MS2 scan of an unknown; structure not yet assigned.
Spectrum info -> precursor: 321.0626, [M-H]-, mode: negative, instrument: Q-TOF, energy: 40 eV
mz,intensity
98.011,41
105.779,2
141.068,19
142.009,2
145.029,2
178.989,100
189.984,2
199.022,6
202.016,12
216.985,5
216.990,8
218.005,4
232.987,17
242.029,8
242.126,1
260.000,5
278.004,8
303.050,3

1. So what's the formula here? C13H14ClF3N2O2
2. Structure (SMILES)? FC(F)(F)c1cc(C(=O)NC(C(N)=O)C(C)C)ccc1Cl
